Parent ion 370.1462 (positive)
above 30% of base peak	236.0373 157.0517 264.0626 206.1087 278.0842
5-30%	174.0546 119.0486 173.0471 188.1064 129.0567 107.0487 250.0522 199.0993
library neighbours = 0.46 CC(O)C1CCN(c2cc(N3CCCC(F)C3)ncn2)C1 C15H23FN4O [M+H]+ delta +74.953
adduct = [M+H]+
formula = C21H23NO3S
fragments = 278.0842 C14H16NO3S+, 236.0373 C11H10NO3S+, 206.1087 C16H14+, 188.1064 C12H14NO+, 107.0487 C7H7O+
class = Phenylpropanoids and polyketides > Stilbenes
smiles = CCCN1CC(c2ccc(S(C)(=O)=O)cc2)=C(c2ccc(C)cc2)C1=O
name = Imrecoxib
instrument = Orbitrap ID-X
collision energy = NCE 45%
